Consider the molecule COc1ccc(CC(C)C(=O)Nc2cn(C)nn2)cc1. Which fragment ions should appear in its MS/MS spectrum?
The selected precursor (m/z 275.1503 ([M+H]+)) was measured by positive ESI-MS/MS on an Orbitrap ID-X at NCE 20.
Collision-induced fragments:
{(71.060,63),(99.067,755),(121.065,1000),(149.096,198),(188.107,195),(229.134,147),(257.140,187),(275.151,845)}
